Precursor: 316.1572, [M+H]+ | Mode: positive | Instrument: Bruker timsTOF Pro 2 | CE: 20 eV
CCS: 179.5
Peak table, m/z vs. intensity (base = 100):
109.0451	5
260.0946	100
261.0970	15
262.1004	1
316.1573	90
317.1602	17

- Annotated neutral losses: C4H8 (butene) to 260.0946
- What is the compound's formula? C16H18FN5O
- Best-matching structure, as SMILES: CC(C)(C)n1cc(C#N)c(NC(=O)NCc2cccc(F)c2)n1
- Compound: 3-(1-tert-butyl-4-cyano-1H-pyrazol-3-yl)-1-[(3-fluorophenyl)methyl]urea
